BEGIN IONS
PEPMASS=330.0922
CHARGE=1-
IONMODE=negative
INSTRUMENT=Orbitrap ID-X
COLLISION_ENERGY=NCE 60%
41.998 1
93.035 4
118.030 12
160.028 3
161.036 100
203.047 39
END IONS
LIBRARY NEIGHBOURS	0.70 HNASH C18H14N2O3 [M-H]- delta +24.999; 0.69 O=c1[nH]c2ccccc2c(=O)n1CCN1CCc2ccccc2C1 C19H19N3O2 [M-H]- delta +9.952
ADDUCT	[M-H]-
NEUTRAL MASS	331.0991
FORMULA	C16H17N3O3S
FRAGMENTS	118.030 C7H4NO-; 93.035 C6H5O-
RDBE	10
SMILES	CC(=O)Oc1cccc(C(=O)Nc2nnc(C3CCCC3)s2)c1
NAME	3-[(5-cyclopentyl-1,3,4-thiadiazol-2-yl)carbamoyl]phenyl acetate
